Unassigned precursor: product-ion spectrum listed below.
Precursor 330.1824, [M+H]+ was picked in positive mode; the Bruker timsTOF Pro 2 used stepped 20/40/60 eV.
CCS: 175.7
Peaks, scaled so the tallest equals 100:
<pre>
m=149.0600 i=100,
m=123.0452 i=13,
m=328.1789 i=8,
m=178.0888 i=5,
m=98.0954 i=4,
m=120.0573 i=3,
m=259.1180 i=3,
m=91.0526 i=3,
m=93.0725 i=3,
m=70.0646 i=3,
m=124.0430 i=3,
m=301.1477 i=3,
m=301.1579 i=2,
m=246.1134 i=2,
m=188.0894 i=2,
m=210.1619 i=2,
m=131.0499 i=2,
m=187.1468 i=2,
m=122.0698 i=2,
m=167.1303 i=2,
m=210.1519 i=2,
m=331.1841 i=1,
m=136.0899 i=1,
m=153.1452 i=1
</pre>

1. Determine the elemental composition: C18H23N3O3
2. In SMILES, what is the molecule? O1CCOc2ccc(CNCC3CCOC3c3cnn(C)c3)cc21
